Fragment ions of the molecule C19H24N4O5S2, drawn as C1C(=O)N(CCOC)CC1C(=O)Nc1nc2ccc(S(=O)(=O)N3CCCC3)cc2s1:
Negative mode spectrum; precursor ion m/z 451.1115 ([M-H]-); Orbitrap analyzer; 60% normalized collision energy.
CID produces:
m/z 119.025: 0.05 [C6H3N2O-]
m/z 147.020: 0.20
m/z 148.010: 1.00 [C7H4N2S-]
m/z 149.018: 0.06 [C7H5N2S-]
m/z 150.997: 0.17
m/z 164.005: 0.10
m/z 178.992: 0.05
m/z 180.000: 0.05
m/z 211.972: 0.06 [C7H4N2O2S2-]
m/z 282.038: 0.37 [C11H12N3O2S2-]
m/z 317.084: 0.32
m/z 320.071: 0.04
